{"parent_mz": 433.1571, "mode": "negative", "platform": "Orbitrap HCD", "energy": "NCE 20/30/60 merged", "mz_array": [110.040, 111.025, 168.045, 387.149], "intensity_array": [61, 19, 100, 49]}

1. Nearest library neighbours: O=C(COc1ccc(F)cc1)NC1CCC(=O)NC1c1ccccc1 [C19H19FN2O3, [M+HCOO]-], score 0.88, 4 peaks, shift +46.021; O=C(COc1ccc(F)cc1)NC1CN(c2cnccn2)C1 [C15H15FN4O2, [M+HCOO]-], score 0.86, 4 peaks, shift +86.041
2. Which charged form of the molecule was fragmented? [M+HCOO]-
3. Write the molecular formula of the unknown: C24H21FN2O2
4. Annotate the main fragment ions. 168.045 C11H6NO-, 111.025 C9H3-
5. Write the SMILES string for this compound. O=C(COc1ccc(F)cc1)NCC(c1ccccc1)c1c[nH]c2ccccc12
